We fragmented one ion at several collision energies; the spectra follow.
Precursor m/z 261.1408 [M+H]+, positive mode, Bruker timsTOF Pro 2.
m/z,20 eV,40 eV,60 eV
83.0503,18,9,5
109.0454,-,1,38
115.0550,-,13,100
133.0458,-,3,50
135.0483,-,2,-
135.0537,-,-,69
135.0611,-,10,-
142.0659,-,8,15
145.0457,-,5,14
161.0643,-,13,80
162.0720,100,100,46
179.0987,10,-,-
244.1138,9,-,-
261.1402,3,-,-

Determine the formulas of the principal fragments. 179.0987 C10H12FN2+; 162.0720 C10H9FN+; 161.0643 C10H8FN+; 145.0457 C10H6F+; 133.0458 C9H6F+; 109.0454 C7H6F+; 83.0503 C5H7O+
Which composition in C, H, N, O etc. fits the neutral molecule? C15H17FN2O
What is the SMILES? CC1CC1C(=O)NCCc1c[nH]c2cc(F)ccc12
Name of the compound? N-[2-(6-fluoro-1H-indol-3-yl)ethyl]-2-methylcyclopropane-1-carboxamide
